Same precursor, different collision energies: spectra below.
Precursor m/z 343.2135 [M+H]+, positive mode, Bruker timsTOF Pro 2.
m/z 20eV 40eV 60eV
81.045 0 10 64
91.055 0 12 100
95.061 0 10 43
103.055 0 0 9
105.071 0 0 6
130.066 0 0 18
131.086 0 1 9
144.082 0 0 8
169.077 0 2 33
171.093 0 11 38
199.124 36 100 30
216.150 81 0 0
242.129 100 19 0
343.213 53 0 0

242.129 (C14H16N3O+) dominates at low energy and 91.055 (C7H7+) at high energy.
Q: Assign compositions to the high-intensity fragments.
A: 242.129 C14H16N3O+; 216.150 C13H18N3+; 199.124 C13H15N2+; 95.061 C5H7N2+; 91.055 C7H7+; 81.045 C4H5N2+
Q: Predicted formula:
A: C19H26N4O2
Q: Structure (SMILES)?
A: O=C(NCc1nccn1CCCc1ccccc1)NCC1CCCO1
